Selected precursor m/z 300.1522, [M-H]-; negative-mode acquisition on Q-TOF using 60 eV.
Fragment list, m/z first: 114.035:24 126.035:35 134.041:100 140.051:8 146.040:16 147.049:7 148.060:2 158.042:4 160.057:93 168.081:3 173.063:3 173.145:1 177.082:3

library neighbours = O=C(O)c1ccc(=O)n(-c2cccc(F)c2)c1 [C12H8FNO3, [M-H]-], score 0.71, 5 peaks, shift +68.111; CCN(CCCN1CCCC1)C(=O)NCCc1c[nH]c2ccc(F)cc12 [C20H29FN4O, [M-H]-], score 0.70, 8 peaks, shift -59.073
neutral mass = 301.1590
formula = C17H20FN3O
fragments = 160.057 C10H7FN-; 134.041 C8H5FN-; 126.035 C9H4N-
groups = urea; benzene ring; indole; aryl fluoride
smiles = [nH]1cc(CCNC(=O)N(CC=C)C2CC2)c2cc(F)ccc12
name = 3-cyclopropyl-1-[2-(5-fluoro-1H-indol-3-yl)ethyl]-3-(prop-2-en-1-yl)urea
